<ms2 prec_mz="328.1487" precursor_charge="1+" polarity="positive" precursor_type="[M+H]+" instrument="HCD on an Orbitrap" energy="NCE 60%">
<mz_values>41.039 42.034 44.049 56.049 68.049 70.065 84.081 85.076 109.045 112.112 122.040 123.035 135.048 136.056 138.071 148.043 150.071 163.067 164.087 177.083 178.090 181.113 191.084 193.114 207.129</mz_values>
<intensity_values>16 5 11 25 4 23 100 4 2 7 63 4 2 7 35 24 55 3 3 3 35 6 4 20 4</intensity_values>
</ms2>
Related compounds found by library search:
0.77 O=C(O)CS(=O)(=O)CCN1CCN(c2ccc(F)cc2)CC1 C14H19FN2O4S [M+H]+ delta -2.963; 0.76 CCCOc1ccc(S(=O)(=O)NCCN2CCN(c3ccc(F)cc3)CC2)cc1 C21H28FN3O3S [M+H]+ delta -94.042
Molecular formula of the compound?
C15H22FN3O2S
Fragment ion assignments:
150.071 C9H9FN+; 122.040 C7H5FN+; 84.081 C5H10N+
What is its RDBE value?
6
Proposed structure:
O=S(=O)(NCCN1CCN(c2ccc(F)cc2)CC1)C1CC1
